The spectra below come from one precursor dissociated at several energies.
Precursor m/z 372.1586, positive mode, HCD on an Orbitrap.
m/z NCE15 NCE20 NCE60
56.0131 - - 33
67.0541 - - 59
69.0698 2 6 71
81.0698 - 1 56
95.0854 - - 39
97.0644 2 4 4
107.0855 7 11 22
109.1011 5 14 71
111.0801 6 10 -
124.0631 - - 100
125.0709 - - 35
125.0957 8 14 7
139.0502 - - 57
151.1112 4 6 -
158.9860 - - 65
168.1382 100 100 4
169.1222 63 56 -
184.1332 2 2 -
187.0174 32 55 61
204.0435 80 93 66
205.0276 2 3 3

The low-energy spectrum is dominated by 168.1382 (C10H18NO+), the high-energy spectrum by 124.0631 (C6H8N2O+).
Q: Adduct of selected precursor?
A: [M+H]+
Q: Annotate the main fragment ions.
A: 204.0435 C6H10N3O3S+; 187.0174 C6H7N2O3S+; 169.1222 C10H17O2+; 168.1382 C10H18NO+; 158.9860 C4H3N2O3S+; 125.0957 C8H13O+; 125.0709 C6H9N2O+; 124.0631 C6H8N2O+
Q: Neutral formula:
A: C16H25N3O5S
Q: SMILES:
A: CC(C)C1CC(CC(=O)NS(=O)(=O)c2cnn3c2OCCC3)CCO1
